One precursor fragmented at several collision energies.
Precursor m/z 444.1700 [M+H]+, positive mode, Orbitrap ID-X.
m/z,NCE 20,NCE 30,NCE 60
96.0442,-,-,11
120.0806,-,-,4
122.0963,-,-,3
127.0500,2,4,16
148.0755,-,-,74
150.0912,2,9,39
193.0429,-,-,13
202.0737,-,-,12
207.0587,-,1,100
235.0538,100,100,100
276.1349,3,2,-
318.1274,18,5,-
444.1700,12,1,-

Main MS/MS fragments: 318.1274 C16H20N3O2S+; 235.0538 C11H11N2O2S+; 207.0587 C10H11N2OS+; 202.0737 C11H10N2O2+; 193.0429 C9H9N2OS+; 150.0912 C9H12NO+; 148.0755 C9H10NO+; 127.0500 C5H7N2O2+
Neutral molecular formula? C21H25N5O4S
Structure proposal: COc1cnc(OC2CCN(C(=O)CC3CSc4nc5c(c(=O)n43)CCC5)CC2)nc1
